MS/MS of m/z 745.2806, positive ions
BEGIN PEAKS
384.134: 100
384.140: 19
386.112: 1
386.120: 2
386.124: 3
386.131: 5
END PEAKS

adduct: [2M+Na]+
formula: C18H23N3O3S
precursor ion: C36H46N6NaO6S2+
instrument: Bruker timsTOF Pro 2
collision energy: 20 eV
ccs: 282.3
